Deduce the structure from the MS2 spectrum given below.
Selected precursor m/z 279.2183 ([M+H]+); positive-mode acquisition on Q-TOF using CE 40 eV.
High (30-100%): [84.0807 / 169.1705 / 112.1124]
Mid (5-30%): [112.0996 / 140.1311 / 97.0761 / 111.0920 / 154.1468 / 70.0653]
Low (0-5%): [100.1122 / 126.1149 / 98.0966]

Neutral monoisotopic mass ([M+H]+): 279.2183 - 1.0073 = 278.2110 Da
Candidate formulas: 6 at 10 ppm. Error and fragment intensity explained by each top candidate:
C15H26N4O +1.3 ppm, 100%
C12H27FN4O2 -2.8 ppm, 94%
C13H31N2O2P -4.6 ppm, 94%
C8H23FN10 +6.8 ppm, 72%
Formula C15H26N4O matches the most product ion signal (+1.3 ppm, 5 rings plus double bonds).
My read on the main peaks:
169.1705 C10H21N2+, loss of C5H6N2O
154.1468 C9H18N2+, loss of C6H9N2O
140.1311 C8H16N2+, loss of C7H11N2O
112.1124 C7H14N+, loss of C8H13N3O
112.0996 C6H12N2+, loss of C9H15N2O
111.0920 C6H11N2+, loss of C9H16N2O
97.0761 C5H9N2+, loss of C10H18N2O
84.0807 C5H10N+, loss of C10H17N3O
70.0653 C4H8N+, loss of C11H19N3O
Formula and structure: C15H26N4O; CC(C)CN1CCN(C(C)c2nc(C3CC3)no2)CC1
